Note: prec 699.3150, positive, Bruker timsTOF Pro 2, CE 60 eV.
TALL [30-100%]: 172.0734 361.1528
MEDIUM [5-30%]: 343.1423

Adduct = [2M+Na]+
Formula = C20H22N2O3
Precursor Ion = C40H44N4NaO6+
Groups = alcohol, urea, benzene ring
Name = 1-[1-(2,3-dihydro-1-benzofuran-3-yl)ethyl]-3-[(1R,2S)-2-hydroxy-2,3-dihydro-1H-inden-1-yl]urea
Smiles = CC(NC(=O)NC1c2ccccc2CC1O)C1COc2ccccc21
